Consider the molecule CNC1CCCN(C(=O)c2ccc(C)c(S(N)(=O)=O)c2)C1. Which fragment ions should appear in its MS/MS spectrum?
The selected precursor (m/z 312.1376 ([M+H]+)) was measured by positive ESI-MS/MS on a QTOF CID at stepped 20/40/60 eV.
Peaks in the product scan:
[
198.0225[999]
312.1378[623]
281.0957[588]
180.9961[297]
151.9936[253]
89.0390[189]
153.0011[172]
134.9906[172]
]
